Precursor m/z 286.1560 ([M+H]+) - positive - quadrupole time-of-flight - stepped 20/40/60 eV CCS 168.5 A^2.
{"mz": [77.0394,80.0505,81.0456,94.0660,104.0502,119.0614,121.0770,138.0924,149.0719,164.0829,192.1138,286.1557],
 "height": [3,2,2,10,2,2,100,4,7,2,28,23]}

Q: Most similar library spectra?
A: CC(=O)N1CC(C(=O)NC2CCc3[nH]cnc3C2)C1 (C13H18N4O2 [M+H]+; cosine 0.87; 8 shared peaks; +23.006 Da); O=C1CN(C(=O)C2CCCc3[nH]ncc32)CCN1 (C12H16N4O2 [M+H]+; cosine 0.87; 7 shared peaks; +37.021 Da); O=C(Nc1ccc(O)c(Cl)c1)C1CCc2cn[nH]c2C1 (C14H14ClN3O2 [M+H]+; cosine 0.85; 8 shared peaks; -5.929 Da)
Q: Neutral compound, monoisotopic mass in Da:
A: 285.1477
Q: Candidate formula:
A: C16H19N3O2
Q: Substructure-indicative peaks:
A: 77.0394 = phenyl
Q: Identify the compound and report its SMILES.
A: O=C(NCCOc1ccccc1)C1CCCc2[nH]ncc21
